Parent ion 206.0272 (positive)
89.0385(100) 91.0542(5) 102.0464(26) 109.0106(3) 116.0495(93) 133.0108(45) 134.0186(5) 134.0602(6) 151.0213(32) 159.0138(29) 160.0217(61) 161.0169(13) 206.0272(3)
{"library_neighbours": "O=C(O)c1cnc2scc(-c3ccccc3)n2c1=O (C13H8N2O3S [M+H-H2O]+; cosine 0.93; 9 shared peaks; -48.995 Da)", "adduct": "[M+H]+", "neutral_mass": "205.0197", "formula": "C10H7NO2S", "fragments": "160.0217 C9H6NS+, 159.0138 C9H5NS+", "smiles": "O=C(O)c1nc(-c2ccccc2)cs1", "name": "4-PHENYLTHIAZOLE-2-CARBOXYLIC ACID", "instrument": "Orbitrap ID-X", "collision_energy": "60% (normalized)"}
